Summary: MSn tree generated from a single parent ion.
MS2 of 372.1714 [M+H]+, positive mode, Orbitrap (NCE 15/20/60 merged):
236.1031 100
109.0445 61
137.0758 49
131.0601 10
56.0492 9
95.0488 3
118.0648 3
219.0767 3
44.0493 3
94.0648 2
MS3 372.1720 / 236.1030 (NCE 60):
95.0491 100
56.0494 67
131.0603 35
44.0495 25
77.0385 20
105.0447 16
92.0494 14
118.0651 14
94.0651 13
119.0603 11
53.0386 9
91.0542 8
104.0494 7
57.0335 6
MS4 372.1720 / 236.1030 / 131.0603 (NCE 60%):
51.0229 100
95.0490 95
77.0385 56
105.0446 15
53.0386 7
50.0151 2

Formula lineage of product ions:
C20H23FN3O3+, minus C9H9F gives C11H14N3O3+, minus C3H7NO3 gives C8H7N2+
{"formula": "C20H22FN3O3", "smiles": "CC(C)(NCC(O)Cn1c(-c2ccccc2)noc1=O)c1cccc(F)c1"}
